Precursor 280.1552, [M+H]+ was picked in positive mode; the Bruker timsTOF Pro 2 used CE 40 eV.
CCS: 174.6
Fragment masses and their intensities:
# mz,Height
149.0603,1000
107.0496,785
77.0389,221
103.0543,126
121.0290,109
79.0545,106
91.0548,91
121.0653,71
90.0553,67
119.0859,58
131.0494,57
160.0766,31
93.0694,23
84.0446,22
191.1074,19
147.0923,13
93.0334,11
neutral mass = 279.1471
formula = C15H21NO4
precursor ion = C15H22NO4+
rdbe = 6
groups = ester; amide; methoxy; benzene ring
smiles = COC(=O)CNC(=O)CCOc1ccc(C(C)C)cc1
name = methyl 2-{3-[4-(propan-2-yl)phenoxy]propanamido}acetate
